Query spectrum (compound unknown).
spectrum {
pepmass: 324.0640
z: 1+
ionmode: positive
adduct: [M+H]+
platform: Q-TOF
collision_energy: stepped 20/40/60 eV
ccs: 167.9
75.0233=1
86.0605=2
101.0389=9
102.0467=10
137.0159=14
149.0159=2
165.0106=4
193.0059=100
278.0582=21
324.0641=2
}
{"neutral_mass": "323.0561", "fragments": "278.0582 C14H13ClNO3+, 193.0059 C10H6ClO2+, 165.0106 C9H6ClO+, 137.0159 C8H6Cl+, 102.0467 C8H6+, 101.0389 C8H5+", "formula": "C15H14ClNO5", "smiles": "Cc1c(C(=O)N2CCOCC2C(=O)O)oc2c(Cl)cccc12"}
